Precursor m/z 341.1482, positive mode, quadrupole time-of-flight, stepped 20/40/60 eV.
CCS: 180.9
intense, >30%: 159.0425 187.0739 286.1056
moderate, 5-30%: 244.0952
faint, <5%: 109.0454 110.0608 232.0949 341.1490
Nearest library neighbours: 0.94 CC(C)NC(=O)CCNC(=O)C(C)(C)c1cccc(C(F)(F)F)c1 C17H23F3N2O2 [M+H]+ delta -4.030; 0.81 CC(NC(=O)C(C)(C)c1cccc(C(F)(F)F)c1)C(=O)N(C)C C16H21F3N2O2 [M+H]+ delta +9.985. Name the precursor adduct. [M+H]+. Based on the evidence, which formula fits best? C17H19F3N2O2. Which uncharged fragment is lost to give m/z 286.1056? C3H5N. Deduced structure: C#CCNC(=O)CCNC(=O)C(C)(C)c1cccc(C(F)(F)F)c1.
